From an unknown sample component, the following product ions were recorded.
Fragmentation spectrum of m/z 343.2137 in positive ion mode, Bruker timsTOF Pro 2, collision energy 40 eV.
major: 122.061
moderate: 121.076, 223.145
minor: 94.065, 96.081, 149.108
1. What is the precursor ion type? [M+H]+
2. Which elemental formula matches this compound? C19H26N4O2
3. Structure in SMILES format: CCN(C(=O)c1ccn(C)c1C)C1CN(C(=O)c2ccn(C)c2C)C1
